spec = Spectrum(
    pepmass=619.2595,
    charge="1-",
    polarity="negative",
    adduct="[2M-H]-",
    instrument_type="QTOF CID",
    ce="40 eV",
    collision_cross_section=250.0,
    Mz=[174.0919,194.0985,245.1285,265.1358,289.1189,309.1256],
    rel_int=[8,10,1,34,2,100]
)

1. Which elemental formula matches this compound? C15H19FN2O4
2. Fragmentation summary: 309.1256 C15H18FN2O4-; 265.1358 C14H18FN2O2-; 194.0985 C11H13FNO-; 174.0919 C11H12NO-
3. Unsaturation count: 7
4. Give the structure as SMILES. CC(C)CC(=O)Nc1ccc(C(=O)NC(C)C(=O)O)cc1F
